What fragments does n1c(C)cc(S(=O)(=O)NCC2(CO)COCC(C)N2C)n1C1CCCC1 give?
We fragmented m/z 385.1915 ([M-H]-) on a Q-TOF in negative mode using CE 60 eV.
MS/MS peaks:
strong (>30%): 228.0807 160.0186 81.0450
medium (5-30%): 213.0701 149.1081 108.0810 77.9647
weak (<5%): 145.0066 142.0082 96.0555
Ion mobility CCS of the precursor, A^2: 207.1
